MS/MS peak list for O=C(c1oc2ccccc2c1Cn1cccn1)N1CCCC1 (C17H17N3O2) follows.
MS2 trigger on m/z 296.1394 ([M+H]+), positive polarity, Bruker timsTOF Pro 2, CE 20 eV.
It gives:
- high [>30%]: 228.1029 [C14H14NO2+]
- mid [5-30%]: 159.0447 [C10H7O2+], 225.0666 [C13H9N2O2+], 296.1405 [C17H18N3O2+]
Ion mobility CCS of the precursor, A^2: 167.5
